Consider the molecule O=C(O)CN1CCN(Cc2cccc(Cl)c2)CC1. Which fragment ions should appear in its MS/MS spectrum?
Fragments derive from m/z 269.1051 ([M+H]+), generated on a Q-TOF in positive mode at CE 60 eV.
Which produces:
125.016 (999) = C7H6Cl+
89.039 (562) = C7H5+
99.000 (268)
83.060 (106) = C4H7N2+
84.068 (90) = C4H8N2+
99.092 (35) = C5H11N2+
72.984 (26)
63.024 (21)
74.060 (21) = C3H8NO+
Collision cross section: 160.9
